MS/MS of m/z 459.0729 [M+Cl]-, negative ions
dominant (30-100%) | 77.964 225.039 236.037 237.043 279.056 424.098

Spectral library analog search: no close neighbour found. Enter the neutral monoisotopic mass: 424.1017. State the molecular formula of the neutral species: C18H18F2N4O4S. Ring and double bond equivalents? 11. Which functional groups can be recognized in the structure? methoxy, sulfonamide, benzene ring, morpholine, imidazole, aryl fluoride. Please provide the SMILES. COc1cc(F)cc(F)c1C1CN(c2nc3cc(S(N)(=O)=O)ccc3[nH]2)CCO1. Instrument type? Bruker timsTOF Pro 2. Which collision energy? 40 eV. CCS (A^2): 219.6.
